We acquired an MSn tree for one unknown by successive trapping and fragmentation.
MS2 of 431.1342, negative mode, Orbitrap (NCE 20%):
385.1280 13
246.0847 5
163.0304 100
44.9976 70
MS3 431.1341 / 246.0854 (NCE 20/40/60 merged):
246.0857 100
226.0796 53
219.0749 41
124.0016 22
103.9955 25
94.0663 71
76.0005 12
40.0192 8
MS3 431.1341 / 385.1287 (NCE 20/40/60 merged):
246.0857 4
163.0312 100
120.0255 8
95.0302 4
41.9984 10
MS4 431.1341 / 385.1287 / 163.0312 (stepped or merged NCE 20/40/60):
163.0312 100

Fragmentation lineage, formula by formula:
C18H19F4N4O4-, minus CH2O2 gives C17H17F4N4O2-, minus C9H13F3N2O gives C8H4FN2O-
Which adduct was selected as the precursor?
[M+HCOO]-
Empirical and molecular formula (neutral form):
C17H18F4N4O2
Predicted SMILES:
O=C(NCC(F)(F)F)C1CCN(Cc2noc(-c3ccc(F)cc3)n2)CC1
